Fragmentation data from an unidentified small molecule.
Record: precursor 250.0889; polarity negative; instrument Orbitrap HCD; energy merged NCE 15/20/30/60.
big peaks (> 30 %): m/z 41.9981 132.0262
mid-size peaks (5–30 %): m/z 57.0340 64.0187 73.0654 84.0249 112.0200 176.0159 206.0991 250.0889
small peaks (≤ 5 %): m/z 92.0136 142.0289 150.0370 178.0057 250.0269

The [M-H]- assignment implies a neutral mass of 250.0889 + 1.0073 = 251.0962 Da.
7 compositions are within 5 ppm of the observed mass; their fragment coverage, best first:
C10H15F2NO4 -2.9 ppm, 98%
C6H14FN7OS -1.1 ppm, 71%
C13H14FNO3 +1.6 ppm, 68%
C11H16F3NS +2.5 ppm, 10%
No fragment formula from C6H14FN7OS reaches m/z 132.0262, yet C10H15F2NO4 explains it as C5H4F2NO-.
Best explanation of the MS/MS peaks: C10H15F2NO4 (-2.9 ppm, RDBE 3).
So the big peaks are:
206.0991 C9H14F2NO2-, loss of carbon dioxide (CO2)
132.0262 C5H4F2NO-, loss of C5H10O3
73.0654 C4H9O-, loss of C6H5F2NO3
57.0340 C3H5O-, loss of C7H9F2NO3
41.9981 CNO-, loss of C9H14F2O3; cyanate
Q: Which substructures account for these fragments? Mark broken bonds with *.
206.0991 *C1C(CNC(=O)OC(C)(C)C)C1(F)F
73.0654 *OC(C)(C)C
With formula C10H15F2NO4, the structure that explains the spectrum is CC(C)(C)OC(=O)NCC1C(C(=O)O)C1(F)F.
